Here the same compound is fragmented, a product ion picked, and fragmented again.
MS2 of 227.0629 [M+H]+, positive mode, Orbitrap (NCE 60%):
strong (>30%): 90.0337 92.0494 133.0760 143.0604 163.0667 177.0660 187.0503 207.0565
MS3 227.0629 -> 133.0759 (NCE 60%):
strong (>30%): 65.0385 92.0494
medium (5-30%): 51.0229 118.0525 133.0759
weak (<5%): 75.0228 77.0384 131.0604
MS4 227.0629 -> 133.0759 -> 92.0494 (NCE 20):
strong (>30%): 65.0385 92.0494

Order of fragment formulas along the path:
C10H9F2N2O2+ -(C2F2O2)-> C8H9N2+ -(C2H3N)-> C6H6N+
FORMULA: C10H8F2N2O2
SMILES: Cn1c(C(F)F)nc2cc(C(=O)O)ccc21
NAME: 2-(difluoromethyl)-1-methyl-1H-1,3-benzodiazole-5-carboxylic acid
